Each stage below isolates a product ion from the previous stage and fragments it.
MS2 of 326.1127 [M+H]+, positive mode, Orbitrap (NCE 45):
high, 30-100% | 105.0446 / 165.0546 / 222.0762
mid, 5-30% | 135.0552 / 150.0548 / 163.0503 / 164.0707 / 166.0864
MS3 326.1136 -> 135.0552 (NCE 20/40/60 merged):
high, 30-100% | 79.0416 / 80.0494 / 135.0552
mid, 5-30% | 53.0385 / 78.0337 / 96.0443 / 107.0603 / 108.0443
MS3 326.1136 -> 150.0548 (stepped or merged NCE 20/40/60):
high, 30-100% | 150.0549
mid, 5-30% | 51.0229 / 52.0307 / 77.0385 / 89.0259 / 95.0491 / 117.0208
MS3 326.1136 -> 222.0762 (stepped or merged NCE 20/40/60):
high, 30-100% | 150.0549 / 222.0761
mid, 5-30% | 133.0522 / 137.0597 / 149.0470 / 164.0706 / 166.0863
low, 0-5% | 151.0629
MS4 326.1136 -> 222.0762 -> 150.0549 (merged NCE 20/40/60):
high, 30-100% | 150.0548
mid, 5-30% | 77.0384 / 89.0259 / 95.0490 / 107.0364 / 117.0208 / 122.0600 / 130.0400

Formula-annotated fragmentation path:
C17H16N3O4+ -(C9H8N2O2)-> C8H8NO2+
formula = C17H15N3O4
smiles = COc1ccc(C(=O)Nc2cc(-c3cccnc3)no2)c(OC)c1
name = 2,4-DIMETHOXY-N-[3-(PYRIDIN-3-YL)-1,2-OXAZOL-5-YL]BENZAMIDE
